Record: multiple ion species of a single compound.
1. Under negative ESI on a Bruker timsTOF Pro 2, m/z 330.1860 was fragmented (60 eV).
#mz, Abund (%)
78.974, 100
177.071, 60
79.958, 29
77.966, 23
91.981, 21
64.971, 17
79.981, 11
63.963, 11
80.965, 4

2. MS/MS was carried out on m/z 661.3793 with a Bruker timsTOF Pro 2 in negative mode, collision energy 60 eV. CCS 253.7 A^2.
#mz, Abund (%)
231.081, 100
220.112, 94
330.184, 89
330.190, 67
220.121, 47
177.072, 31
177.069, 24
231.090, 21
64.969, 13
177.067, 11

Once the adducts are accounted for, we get 331.1933 from 330.1860 as [M-H]-; 331.1933 from 661.3793 as [2M-H]-.
{"formula": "C15H29N3O3S", "fragments": "from the [M-H]- precursor, 91.981 CH2NO2S-, 79.958 O3S-, 78.974 HNO2S-, 77.966 NO2S-, 64.971 HO2S-", "smiles": "CC1CCCN(S(=O)(=O)NCCNC(=O)CC2CCCC2)C1"}
